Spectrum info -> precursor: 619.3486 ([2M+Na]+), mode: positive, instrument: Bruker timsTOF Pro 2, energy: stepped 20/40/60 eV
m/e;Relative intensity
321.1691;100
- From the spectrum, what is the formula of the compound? C17H22N4O
- Assign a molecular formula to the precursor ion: C34H44N8NaO2+
- Assign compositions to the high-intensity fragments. 321.1691 C17H22N4NaO+
